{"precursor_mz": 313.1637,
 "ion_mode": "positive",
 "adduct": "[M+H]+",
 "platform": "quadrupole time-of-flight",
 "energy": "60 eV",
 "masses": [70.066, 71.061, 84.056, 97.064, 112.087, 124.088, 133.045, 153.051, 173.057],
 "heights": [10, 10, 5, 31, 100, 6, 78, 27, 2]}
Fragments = 153.051 C9H7F2+, 133.045 C9H6F+, 124.088 C6H10N3+, 112.087 C5H10N3+, 97.064 C4H7N3+, 84.056 C3H6N3+
Formula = C15H19F3N4
Groups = secondary amine, benzene ring, trifluoromethyl
Smiles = CCc1nnc(CNC(C)c2ccccc2C(F)(F)F)n1C
